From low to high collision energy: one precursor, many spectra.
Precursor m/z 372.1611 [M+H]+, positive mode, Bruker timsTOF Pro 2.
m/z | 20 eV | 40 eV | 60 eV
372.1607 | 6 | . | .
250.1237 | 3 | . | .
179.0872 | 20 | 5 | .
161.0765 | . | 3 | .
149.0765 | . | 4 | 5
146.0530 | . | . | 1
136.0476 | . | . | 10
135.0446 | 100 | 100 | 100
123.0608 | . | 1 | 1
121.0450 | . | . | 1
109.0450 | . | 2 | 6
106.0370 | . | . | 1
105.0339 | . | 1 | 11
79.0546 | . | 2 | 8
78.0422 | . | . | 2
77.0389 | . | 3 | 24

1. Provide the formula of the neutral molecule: C21H22FNO4
2. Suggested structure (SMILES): CN(Cc1ccc2c(c1)OCO2)C(=O)C1(c2cccc(F)c2)CCOCC1
